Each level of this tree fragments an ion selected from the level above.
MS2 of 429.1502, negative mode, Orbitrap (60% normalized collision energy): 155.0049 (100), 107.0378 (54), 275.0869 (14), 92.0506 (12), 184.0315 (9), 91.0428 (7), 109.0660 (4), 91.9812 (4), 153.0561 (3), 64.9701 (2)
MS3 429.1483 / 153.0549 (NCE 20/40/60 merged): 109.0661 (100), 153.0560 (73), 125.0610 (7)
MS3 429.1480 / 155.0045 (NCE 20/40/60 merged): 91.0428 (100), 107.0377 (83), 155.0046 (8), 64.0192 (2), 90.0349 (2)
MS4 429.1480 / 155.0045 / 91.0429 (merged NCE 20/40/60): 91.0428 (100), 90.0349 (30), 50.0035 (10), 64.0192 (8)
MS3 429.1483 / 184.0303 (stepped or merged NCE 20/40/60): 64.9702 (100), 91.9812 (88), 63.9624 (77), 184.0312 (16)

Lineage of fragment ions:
C22H25N2O5S-, minus C14H16N2O2S gives C8H9O3-
C22H25N2O5S-, minus C16H20NO3 gives C6H5NO2S-, minus O2S gives C6H5N-
C22H25N2O5S-, minus C15H17O3 gives C7H8N2O2S-
- Ion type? [M-H]-
- Predicted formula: C22H26N2O5S
- Give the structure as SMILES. CN(Cc1ccccc1)S(=O)(=O)c1ccc(NC(=O)C2CCCCC2C(=O)O)cc1
